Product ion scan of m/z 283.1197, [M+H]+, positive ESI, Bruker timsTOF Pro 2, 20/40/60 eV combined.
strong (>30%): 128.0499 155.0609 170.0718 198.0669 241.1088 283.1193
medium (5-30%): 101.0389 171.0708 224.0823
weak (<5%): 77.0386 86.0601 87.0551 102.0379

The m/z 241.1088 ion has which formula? C13H13N4O+
Any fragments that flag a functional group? 77.0386 = phenyl
What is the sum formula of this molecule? C15H14N4O2
SMILES: c1ccc2ccc(-c3noc(C(C)NC(C)=O)n3)nc2c1
